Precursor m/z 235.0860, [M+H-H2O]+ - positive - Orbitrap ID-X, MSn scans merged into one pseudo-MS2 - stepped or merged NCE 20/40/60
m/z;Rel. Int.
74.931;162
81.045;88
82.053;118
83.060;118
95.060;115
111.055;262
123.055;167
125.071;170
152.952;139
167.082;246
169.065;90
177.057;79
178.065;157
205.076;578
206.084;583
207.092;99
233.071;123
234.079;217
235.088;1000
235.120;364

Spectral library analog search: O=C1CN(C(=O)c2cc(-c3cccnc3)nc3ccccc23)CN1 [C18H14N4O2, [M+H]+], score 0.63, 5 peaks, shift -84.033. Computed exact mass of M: 252.0899. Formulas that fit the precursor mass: C7H13F5N2O2 (-1.7 ppm), C15H12N2O2 (-2.3 ppm), C10H12F4N2O (+2.8 ppm); 9 CHNOPSFCl formulas within 5 ppm. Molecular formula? C15H12N2O2. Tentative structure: O=C(O)c1cc2ccccc2n1Cc1ccncc1.
